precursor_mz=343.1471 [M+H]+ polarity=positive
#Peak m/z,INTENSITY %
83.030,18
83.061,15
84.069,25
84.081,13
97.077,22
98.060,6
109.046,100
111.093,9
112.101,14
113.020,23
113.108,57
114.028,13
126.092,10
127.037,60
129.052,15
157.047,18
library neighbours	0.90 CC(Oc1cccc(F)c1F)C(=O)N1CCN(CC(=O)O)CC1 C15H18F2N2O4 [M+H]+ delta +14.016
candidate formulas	C16H20F2N2O4 (+2.1 ppm), C14H25F2O5P (-2.8 ppm), C24H19FO (-6.3 ppm); 66 CHNOPSFCl formulas within 10 ppm
formula	C16H20F2N2O4
fragments	157.047 C8H7F2O+; 129.052 C7H7F2+; 127.037 C7H5F2+; 113.108 C6H13N2+; 113.020 C6H3F2+; 97.077 C5H9N2+; 84.069 C4H8N2+; 83.030 C5H4F+
rdbe	7
groups	carboxylic acid; amide; tertiary amine; benzene ring; piperazine; aryl fluoride
smiles	N1(C(=O)C(C)Oc2cccc(F)c2F)CCN(C(C)C(=O)O)CC1
instrument	Bruker timsTOF Pro 2
collision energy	60 eV
ccs	177.3
